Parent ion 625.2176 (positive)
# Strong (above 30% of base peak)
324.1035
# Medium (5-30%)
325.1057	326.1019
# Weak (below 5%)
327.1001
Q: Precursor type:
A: [2M+Na]+
Q: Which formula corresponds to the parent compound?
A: C17H19NO2S
Q: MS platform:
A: Bruker timsTOF Pro 2
Q: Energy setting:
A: 20 eV
Q: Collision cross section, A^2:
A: 264.3
